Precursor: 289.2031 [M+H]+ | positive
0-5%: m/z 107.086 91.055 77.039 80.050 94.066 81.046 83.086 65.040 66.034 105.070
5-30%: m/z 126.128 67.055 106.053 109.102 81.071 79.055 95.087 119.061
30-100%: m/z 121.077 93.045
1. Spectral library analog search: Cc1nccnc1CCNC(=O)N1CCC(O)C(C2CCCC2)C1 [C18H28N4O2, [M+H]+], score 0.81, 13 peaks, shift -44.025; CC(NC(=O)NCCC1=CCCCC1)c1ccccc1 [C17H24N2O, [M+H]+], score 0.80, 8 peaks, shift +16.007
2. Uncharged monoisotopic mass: 288.1950
3. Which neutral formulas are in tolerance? C13H25FN4O2 (-1.1 ppm), C16H24N4O (+2.8 ppm), C14H29N2O2P (-2.9 ppm), C13H28N4OS (-8.9 ppm); 9 CHNOPSFCl formulas within 10 ppm
4. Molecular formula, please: C16H24N4O
5. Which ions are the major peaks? 126.128 C8H16N+; 121.077 C7H9N2+; 93.045 C5H5N2+
6. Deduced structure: Cc1nccnc1CCNC(=O)N1CC2CCCCC2C1
7. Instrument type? Bruker timsTOF Pro 2
8. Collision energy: 60 eV
9. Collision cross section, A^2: 174.2
